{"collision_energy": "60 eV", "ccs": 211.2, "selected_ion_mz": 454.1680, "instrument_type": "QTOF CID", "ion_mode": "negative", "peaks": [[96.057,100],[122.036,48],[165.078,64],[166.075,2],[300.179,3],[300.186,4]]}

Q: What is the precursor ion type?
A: [M+Cl]-
Q: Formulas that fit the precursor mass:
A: C20H29N5O3S (-1.2 ppm), C17H30FN5O4S (-3.9 ppm), C17H30ClF4N3O2 (+5.6 ppm); 112 CHNOPSFCl formulas within 10 ppm
Q: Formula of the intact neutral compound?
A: C20H29N5O3S
Q: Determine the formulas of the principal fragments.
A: 165.078 C7H9N4O-; 122.036 C5H4N3O-; 96.057 C4H6N3-
Q: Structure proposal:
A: C1CS(=O)(=O)CC1n1nc(C)cc1NC(=O)CN(C)Cc1ccccc1N(C)C
